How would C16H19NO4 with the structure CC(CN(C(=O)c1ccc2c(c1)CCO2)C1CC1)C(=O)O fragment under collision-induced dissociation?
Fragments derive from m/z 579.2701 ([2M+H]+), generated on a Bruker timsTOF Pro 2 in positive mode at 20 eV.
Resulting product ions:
x 126.0922, abundance 0.05, annotation C7H12NO+
x 147.0448, abundance 0.09, annotation C9H7O2+
x 290.1387, abundance 1.00, annotation C16H20NO4+
CCS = 230.0
